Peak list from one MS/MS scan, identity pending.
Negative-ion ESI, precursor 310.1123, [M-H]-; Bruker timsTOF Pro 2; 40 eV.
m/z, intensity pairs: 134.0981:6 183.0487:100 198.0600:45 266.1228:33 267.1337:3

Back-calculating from [M-H]-, 310.1123 + 1.0073 yields a neutral mass of 311.1196 Da.
Mass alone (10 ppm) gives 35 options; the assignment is C15H21NO4S, error +1.4 ppm, RDBE 6.
Annotated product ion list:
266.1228 C14H20NO2S-, loss of carbon dioxide (CO2)
198.0600 C9H12NO2S-, loss of C6H8O2
183.0487 C9H11O2S-, loss of C6H9NO2
Top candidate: 1-[4-(propan-2-yl)benzenesulfonyl]piperidine-3-carboxylic acid, C15H21NO4S, SMILES CC(C)c1ccc(S(=O)(=O)N2CCCC(C(=O)O)C2)cc1
